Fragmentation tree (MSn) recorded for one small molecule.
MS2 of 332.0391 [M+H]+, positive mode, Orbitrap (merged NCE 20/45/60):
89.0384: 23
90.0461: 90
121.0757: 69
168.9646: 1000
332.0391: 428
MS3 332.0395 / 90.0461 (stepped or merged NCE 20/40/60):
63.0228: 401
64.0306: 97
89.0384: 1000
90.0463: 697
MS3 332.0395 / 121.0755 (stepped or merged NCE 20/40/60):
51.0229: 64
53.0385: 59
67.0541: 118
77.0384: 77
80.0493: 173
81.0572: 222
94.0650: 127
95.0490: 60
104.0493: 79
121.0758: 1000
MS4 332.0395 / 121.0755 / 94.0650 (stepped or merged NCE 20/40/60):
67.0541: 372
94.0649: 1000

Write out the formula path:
C15H15BrN3O+, minus C8H9BrN3O gives C7H6+
C15H15BrN3O+, minus C8H6BrNO gives C7H9N2+, minus CHN gives C6H8N+
FORMULA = C15H14BrN3O
SMILES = O=C(NCc1ccc(Br)cc1)c1cc2c(nn1)CCC2
